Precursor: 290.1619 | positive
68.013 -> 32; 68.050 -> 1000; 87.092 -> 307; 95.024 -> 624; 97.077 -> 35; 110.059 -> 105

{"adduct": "[M+H]+", "candidate_formulas": "C14H19N5O2 (+2.6 ppm), C9H19F4N5O (+7.1 ppm), C9H17F2N9 (-9.9 ppm); 13 CHNOPSFCl formulas within 10 ppm", "formula": "C14H19N5O2", "groups": "amide; tertiary amine; piperazine; pyrazole", "smiles": "Cc1noc(C)c1CN1CCN(C(=O)c2cn[nH]c2)CC1", "instrument": "Bruker timsTOF Pro 2", "collision_energy": "60 eV", "ccs": "173.0"}
